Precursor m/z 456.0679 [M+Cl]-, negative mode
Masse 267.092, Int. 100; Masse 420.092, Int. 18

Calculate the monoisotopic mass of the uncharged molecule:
421.0975
Elemental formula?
C18H20ClN5O3S
Major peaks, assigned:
420.092 C18H19ClN5O3S-, 267.092 C11H15N4O2S-
Identify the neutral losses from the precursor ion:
ClH (hydrogen chloride) to 420.092
Predicted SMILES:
NC(=O)C1CCN(C(=O)Cc2csc(NC(=O)Nc3ccc(Cl)cc3)n2)CC1
Identified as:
1-[2-(2-{[(4-CHLOROPHENYL)CARBAMOYL]AMINO}-1,3-THIAZOL-4-YL)ACETYL]PIPERIDINE-4-CARBOXAMIDE
Instrument:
Orbitrap ID-X
CE:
NCE 20
